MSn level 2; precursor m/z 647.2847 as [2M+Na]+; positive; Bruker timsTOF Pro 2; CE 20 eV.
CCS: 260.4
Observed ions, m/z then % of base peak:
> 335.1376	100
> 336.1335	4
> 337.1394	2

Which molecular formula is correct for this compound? C18H20N2O3. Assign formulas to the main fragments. 335.1376 C18H20N2NaO3+.
